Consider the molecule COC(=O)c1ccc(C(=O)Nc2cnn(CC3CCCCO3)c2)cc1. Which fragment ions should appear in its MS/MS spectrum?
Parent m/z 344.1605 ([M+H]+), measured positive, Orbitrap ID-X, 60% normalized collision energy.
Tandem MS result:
# tall [over 30%]
163.0386; 81.0694; 43.0176; 79.0538
# medium [5 to 30%]
55.0539; 214.0612; 53.0383; 246.0874
